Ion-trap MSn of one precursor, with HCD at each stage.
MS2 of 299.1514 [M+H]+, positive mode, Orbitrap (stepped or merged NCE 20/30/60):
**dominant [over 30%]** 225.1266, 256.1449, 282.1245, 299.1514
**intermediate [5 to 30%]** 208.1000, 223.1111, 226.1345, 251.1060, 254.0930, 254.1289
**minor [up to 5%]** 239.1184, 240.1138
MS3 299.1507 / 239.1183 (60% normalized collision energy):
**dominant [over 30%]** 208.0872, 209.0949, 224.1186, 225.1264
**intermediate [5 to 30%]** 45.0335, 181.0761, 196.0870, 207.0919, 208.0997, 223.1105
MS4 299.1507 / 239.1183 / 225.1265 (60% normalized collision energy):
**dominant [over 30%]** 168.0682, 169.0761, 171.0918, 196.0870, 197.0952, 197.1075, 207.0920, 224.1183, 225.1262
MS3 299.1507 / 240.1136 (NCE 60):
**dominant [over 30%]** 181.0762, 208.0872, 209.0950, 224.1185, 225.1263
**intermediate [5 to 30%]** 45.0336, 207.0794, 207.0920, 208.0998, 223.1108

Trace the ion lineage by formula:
C16H19N4O2+, minus CH4N2O gives C15H15N2O+
C16H19N4O2+, minus C2H5NO gives C14H14N3O+
1. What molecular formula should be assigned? C16H18N4O2
2. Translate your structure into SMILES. COCc1cncc(-c2cnc3c(c2)CCCN3C(N)=O)c1
